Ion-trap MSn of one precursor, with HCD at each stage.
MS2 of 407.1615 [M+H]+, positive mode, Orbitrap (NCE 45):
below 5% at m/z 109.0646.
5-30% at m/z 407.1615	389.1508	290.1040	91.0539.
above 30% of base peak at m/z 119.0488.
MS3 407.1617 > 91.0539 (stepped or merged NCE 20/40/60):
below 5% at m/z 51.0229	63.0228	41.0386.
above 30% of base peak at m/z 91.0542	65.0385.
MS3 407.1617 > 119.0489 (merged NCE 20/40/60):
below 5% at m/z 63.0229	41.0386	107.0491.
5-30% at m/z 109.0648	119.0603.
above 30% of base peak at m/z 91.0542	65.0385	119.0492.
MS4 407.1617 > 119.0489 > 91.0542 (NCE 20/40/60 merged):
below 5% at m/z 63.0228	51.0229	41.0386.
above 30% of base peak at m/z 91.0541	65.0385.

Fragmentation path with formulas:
C24H19N6O+ -(C17H12N6O)-> C7H7+
C24H19N6O+ -(C16H12N6)-> C8H7O+ -(CO)-> C7H7+
Q: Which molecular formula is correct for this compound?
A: C24H18N6O
Q: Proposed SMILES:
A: c1(-c2ccc(NC(=O)c3ccccc3C)cc2)ccc2nnc(-c3ccccn3)n2n1
